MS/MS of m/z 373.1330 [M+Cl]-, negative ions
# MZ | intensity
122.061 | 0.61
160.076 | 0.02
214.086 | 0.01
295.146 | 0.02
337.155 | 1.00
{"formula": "C20H22N2O3", "fragments": "337.155 C20H21N2O3-, 122.061 C7H8NO-", "neutral_losses": "ClH (hydrogen chloride) to 337.155", "name": "3-(1-acetyl-2,3-dihydro-1H-indol-3-yl)-N-(2-hydroxy-5-methylphenyl)propanamide", "smiles": "CC(=O)N1CC(CCC(=O)Nc2cc(C)ccc2O)c2ccccc21", "instrument": "Bruker timsTOF Pro 2", "collision_energy": "stepped 20/40/60 eV", "ccs": "266.6"}
